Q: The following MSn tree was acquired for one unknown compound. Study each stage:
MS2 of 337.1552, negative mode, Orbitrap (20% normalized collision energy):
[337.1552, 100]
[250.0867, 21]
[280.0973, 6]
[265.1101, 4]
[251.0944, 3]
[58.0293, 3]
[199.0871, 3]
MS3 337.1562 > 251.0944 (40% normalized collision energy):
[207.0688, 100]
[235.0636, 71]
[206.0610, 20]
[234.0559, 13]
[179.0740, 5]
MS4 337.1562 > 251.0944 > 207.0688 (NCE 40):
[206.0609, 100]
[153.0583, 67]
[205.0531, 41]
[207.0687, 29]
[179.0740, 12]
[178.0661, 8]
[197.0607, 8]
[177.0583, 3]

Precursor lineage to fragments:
C20H21N2O3- -(C4H8NO)-> C16H13NO2- -(C2H4O)-> C14H9NO-
{"adduct": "[M-H]-", "formula": "C20H22N2O3", "smiles": "COc1cccc(C(CNC(C)=O)c2c[nH]c3ccccc23)c1OC"}
